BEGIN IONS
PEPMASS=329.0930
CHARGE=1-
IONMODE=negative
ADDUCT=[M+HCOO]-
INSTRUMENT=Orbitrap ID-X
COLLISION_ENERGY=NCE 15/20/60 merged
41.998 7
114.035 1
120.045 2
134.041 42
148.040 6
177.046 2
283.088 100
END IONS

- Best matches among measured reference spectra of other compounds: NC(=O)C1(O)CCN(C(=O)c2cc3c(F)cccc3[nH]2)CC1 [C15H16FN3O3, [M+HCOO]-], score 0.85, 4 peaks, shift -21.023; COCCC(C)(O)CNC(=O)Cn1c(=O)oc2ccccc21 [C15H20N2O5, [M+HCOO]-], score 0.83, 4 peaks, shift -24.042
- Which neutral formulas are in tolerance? C19H12N2O (-0.6 ppm), C11H16N4O3S (+1.7 ppm), C9H21N2O4PS (-4.1 ppm), C16H13FN2O2 (-4.6 ppm); 18 CHNOPSFCl formulas within 5 ppm
- Molecular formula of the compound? C16H13FN2O2
- Product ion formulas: 283.088 C16H12FN2O2-; 134.041 C8H5FN-; 41.998 CNO-
- Key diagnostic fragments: 41.998 = cyanate
- Structural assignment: O=C(NCc1cccc(O)c1)c1cc2cc(F)ccc2[nH]1
